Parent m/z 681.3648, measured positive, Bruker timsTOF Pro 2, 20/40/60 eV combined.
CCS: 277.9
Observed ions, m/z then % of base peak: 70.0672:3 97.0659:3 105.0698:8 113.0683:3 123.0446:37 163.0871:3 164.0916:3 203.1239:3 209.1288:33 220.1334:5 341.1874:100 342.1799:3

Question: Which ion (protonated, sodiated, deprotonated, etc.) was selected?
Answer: [2M+H]+
Question: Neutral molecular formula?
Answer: C20H24N2O3
Question: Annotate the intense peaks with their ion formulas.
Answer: 341.1874 C20H25N2O3+; 209.1288 C11H17N2O2+; 123.0446 C7H7O2+
Question: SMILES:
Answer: Cc1cc(C)c(C(=O)NC2CCN(C(=O)CCc3ccccc3)C2)o1
